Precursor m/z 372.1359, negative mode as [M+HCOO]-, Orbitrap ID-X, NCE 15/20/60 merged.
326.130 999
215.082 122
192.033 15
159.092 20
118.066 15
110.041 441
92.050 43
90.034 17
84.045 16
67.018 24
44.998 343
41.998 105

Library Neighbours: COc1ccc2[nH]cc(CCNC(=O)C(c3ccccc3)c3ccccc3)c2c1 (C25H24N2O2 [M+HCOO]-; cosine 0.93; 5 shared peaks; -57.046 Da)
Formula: C18H18FN3O2
Diagnostic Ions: 41.998 = cyanate
Groups: lactam; urea; benzene ring; aryl fluoride
Smiles: O=C(Nc1cccc(F)c1)NC1CCCN(c2ccccc2)C1=O
